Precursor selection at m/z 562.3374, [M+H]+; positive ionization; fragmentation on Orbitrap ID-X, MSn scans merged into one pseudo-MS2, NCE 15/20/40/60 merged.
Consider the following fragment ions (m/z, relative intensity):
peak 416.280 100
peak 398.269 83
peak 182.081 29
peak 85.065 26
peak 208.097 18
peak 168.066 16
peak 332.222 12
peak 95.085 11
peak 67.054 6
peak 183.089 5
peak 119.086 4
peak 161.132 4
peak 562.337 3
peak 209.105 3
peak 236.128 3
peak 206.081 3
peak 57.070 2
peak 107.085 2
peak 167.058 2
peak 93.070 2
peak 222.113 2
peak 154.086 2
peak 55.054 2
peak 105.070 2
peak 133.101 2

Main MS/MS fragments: 416.280 C25H38NO4+, 398.269 C25H36NO3+, 332.222 C20H30NO3+, 208.097 C11H14NO3+, 182.081 C9H12NO3+, 168.066 C8H10NO3+, 95.085 C7H11+, 85.065 C5H9O+. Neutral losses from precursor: C6H10O4 (an anhydro-deoxyhexose) to 416.280. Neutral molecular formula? C31H47NO8. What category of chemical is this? Sesquiterpenoids. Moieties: alcohol; methoxy; glycoside; pyridine. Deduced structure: CC=C(C)C(O)C(C)C=C(C)C=CCC(C)=CCc1nc(OC)c(OC)c(OC2OC(C)C(O)C(O)C2O)c1C. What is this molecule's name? 3'-Deoxytalopiericidin A1.
